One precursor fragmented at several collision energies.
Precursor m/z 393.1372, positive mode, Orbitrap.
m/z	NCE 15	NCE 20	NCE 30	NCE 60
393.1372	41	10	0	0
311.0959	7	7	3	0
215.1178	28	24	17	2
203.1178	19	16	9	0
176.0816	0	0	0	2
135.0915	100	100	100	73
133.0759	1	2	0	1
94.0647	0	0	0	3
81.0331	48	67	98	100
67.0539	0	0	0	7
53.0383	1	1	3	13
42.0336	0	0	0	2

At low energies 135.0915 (C8H11N2+) dominates the spectrum; 81.0331 (C5H5O+) does so at high energies.
- Which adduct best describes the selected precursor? [M+H]+
- Fragmentation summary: 215.1178 C13H15N2O+, 135.0915 C8H11N2+, 81.0331 C5H5O+, 53.0383 C4H5+
- Which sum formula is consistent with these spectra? C21H20N4O2S
- Proposed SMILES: Cn1nc(CN(Cc2ccco2)C(=O)c2nc3ccccc3s2)c2c1CCC2
